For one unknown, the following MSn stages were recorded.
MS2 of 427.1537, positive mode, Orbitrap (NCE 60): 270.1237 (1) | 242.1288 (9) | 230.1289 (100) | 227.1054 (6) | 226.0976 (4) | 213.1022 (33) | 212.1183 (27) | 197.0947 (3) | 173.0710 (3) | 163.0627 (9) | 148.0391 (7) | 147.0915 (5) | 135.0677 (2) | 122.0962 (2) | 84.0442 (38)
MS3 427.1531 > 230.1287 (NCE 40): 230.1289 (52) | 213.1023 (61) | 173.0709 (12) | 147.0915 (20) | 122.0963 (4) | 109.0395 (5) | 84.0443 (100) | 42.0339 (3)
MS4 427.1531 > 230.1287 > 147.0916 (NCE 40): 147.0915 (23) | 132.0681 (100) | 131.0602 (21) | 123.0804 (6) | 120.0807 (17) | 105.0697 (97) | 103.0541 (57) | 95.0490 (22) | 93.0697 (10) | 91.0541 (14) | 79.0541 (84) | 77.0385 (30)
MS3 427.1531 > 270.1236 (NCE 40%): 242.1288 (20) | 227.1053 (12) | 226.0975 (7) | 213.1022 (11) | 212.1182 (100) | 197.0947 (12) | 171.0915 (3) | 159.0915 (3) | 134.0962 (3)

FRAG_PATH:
C22H24ClN4O3+ -(C9H8ClNO2)-> C13H16N3O+
C22H24ClN4O3+ -(C7H8ClNO)-> C15H16N3O2+
Which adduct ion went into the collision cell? [M+H]+
MolecularFormula: C22H23ClN4O3
Structure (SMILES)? C(C(=O)Nc1ccc(OC)c(Cl)c1)n1c(Nc2cc(C)cc(C)c2)nc(C)cc1=O
